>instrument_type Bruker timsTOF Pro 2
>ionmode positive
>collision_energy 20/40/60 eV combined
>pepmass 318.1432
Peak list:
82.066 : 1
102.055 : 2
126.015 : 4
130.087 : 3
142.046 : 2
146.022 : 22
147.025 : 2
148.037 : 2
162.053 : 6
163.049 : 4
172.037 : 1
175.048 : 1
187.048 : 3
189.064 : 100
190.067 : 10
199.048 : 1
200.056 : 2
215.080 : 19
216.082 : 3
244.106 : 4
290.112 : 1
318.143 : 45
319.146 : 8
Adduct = [M+H]+
Formula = C14H18F3N3O2
Smiles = CCOC(=O)CN1CCN(c2ccc(C(F)(F)F)cn2)CC1
